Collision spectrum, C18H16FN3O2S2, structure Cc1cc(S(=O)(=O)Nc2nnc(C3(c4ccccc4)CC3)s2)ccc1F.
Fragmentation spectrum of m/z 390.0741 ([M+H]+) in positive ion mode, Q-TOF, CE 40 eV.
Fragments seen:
- > 30 %: 217.068	216.060	176.054	174.038	109.046
- 5–30 %: 390.075	202.045	189.040	173.008	161.043	149.043	148.028	147.027	143.074	142.066	137.052	130.066	129.070	117.071	115.055
Collision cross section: 191.6
